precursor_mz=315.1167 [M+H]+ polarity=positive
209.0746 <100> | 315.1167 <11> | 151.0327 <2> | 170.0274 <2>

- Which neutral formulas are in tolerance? C25H14 (-0.4 ppm), C15H12F2N6 (+0.9 ppm), C17H18N2O2S (+1.7 ppm), C12H13F3N6O (-2.8 ppm), C12H19ClN6S (+4.4 ppm); 25 CHNOPSFCl formulas within 5 ppm
- Molecular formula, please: C17H18N2O2S
- Assign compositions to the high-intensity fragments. 209.0746 C10H13N2OS+
- Double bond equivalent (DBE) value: 10
- SMILES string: CC1COc2ccccc2CN1C(=O)c1csc(C2CC2)n1
- Instrument: Orbitrap ID-X
- CE: NCE 20%
